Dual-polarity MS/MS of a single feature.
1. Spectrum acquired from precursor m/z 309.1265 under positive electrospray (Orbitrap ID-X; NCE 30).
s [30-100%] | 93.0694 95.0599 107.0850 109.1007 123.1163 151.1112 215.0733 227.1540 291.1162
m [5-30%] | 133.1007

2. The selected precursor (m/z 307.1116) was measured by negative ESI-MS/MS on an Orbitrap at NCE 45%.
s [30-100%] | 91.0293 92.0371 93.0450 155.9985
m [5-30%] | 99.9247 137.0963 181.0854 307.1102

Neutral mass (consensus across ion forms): 308.1192 from 309.1265 as [M+H]+; 308.1189 from 307.1116 as [M-H]-
Question: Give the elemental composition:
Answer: C15H20N2O3S
Question: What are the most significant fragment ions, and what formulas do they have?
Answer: from the [M+H]+ precursor, 291.1162 C15H19N2O2S+; 215.0733 C10H15O3S+; 151.1112 C10H15O+; 123.1163 C9H15+; 109.1007 C8H13+
Question: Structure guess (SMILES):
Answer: O=S(=O)(CC12CCC(CC1=O)C2(C)C)Nc1ccccn1
